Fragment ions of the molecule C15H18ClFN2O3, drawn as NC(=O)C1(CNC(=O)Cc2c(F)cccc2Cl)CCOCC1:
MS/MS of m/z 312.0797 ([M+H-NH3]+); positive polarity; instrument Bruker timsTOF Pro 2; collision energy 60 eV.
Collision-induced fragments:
77.039:5[C6H5+] 79.053:5[C6H7+] 80.051:5 97.064:10[C6H9O+] 107.030:12[C7H4F+] 108.038:8[C7H5F+] 143.007:100[C7H5ClF+]
